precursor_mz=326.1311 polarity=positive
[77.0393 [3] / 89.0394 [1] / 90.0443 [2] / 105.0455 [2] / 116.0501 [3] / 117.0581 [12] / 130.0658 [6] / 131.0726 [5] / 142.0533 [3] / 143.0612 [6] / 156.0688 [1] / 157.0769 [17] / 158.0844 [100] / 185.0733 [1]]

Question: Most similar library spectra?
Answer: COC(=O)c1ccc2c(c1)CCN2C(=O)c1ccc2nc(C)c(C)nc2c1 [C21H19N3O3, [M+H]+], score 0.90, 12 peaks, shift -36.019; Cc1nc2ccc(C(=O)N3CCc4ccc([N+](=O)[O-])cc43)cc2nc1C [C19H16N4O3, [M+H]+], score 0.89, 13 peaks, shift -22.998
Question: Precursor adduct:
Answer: [M+H]+
Question: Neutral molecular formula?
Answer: C18H16FN3O2
Question: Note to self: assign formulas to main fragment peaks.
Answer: 158.0844 C10H10N2+
Question: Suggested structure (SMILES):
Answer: COc1ccc(NC(=O)c2ccc3nc(C)c(C)nc3c2)cc1F
Question: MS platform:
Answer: Bruker timsTOF Pro 2
Question: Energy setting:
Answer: 60 eV
